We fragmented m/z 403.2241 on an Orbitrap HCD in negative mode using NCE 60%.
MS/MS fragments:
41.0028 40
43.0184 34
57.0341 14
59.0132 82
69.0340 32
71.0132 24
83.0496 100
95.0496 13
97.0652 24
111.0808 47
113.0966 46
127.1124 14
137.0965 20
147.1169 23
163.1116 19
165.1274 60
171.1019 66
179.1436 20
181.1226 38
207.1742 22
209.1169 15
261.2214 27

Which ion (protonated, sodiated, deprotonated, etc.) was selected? [M+Cl]-. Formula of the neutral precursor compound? C21H36O5. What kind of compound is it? Eicosanoids. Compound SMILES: CCCCCC(C)(O)C=CC1C(O)CC(O)C1CC=CCCCC(=O)O. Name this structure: Carboprost.
